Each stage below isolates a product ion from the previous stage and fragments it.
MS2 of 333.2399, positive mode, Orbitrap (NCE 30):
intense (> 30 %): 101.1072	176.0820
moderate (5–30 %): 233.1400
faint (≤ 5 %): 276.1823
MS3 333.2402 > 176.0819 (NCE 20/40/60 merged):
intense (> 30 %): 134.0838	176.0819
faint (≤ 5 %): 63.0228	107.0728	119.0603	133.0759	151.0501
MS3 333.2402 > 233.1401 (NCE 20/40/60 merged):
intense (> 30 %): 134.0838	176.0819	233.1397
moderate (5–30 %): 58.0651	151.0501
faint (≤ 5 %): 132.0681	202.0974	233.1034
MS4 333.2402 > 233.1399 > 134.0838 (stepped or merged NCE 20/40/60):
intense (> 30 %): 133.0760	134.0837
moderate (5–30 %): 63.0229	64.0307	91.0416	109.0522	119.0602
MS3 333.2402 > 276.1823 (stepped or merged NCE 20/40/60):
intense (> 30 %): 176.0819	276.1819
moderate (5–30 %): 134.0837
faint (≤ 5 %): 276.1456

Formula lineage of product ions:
C17H29N6O+ -(C8H19N3)-> C9H10N3O+
C17H29N6O+ -(C5H12N2)-> C12H17N4O+ -(C4H7N2O)-> C8H10N2+
C17H29N6O+ -(C3H7N)-> C14H22N5O+
The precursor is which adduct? [M+H]+
Which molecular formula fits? C17H28N6O
Enter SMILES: CN1CCN(C(=O)NCc2ccnc(N3CCN(C)CC3)c2)CC1
